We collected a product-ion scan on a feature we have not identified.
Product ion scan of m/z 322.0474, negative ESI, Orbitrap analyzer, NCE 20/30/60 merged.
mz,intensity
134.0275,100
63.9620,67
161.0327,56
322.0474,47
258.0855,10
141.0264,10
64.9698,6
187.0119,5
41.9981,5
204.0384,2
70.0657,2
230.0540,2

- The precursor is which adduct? [M-H]-
- Formula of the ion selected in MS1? C11H11F3N3O3S-
- What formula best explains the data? C11H12F3N3O3S
- Structural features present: sulfone, urea, pyridine, trifluoromethyl
- Molecule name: 1,1-dioxo-N-[6-(trifluoromethyl)pyridin-3-yl]-1lambda6-thiomorpholine-4-carboxamide
- Enter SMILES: O=C(Nc1ccc(C(F)(F)F)nc1)N1CCS(=O)(=O)CC1
